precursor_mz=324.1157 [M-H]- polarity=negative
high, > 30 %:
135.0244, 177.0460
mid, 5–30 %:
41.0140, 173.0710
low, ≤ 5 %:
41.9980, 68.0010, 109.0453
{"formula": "C18H16FN3O2", "smiles": "Cc1ccc(C)c(-c2nnc(NC(=O)Cc3ccc(F)cc3)o2)c1", "instrument": "Orbitrap ID-X", "collision_energy": "NCE 60%"}
